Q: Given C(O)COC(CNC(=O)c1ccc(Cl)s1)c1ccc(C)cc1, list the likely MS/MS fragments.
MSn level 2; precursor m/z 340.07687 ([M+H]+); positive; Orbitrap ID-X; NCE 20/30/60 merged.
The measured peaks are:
W, <5%: 160.07537 [C10H10NO+]	72.98364. M, 5-30%: 119.04880 [C8H7O+]. S, >30%: 144.95045 [C5H2ClOS+]	278.04010 [C14H13ClNOS+].
